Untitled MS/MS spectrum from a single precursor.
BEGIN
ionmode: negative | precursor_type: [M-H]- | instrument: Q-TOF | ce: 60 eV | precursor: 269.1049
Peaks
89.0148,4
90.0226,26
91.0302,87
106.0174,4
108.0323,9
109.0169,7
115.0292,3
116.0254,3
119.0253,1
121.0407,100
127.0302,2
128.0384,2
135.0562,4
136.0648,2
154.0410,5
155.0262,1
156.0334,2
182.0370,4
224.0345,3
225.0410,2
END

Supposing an [M-H]- ion, M works out to 269.1049 + 1.0073 = 270.1122 Da.
formula_candidates=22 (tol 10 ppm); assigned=C14H14N4O2; error=+1.9 ppm; rdbe=10
Product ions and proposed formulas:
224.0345 C11H4N4O2-, loss of C3H9
135.0562 C7H7N2O-, loss of C7H6N2O
121.0407 C6H5N2O-, loss of C8H8N2O
116.0254 C6H2N3-, loss of C8H11NO2
91.0302 C5H3N2-, loss of C9H10N2O2
90.0226 C5H2N2-, loss of C9H11N2O2
89.0148 C5HN2-, loss of C9H12N2O2
Fragment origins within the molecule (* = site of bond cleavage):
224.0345 *Oc1ccc(N(*)C(=O)c2cc(C#N)c[nH]2)cn1
121.0407 *C(=O)c1cc(C#N)c[nH]1
91.0302 *c1cc(C#N)c[nH]1
90.0226 *c1cc(C#N)c[nH]1
Pretty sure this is 4-cyano-N-ethyl-N-(6-methoxypyridin-3-yl)-1H-pyrrole-2-carboxamide, C14H14N4O2, SMILES CCN(C(=O)c1cc(C#N)c[nH]1)c1ccc(OC)nc1.
